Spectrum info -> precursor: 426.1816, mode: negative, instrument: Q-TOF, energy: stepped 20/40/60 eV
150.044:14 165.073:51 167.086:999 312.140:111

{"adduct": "[M+HCOO]-", "candidate_formulas": "C17H33ClNO4P (-0.5 ppm), C25H23N3O (-1.9 ppm), C20H31NO2S2 (+9.9 ppm); 63 CHNOPSFCl formulas within 10 ppm", "formula": "C25H23N3O", "groups": "amide, benzene ring, pyrazole", "smiles": "O=C(NCc1ccc(Cn2cccn2)cc1)C(c1ccccc1)c1ccccc1"}
